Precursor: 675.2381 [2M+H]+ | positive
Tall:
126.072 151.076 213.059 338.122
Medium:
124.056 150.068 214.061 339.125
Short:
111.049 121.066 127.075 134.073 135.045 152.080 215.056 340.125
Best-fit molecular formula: C17H20FNO3S
Structure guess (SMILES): COc1cc(C(C)Nc2ccc(C)c(F)c2)ccc1S(C)(=O)=O
MS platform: Bruker timsTOF Pro 2
Which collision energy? stepped 20/40/60 eV
Collision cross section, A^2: 242.5
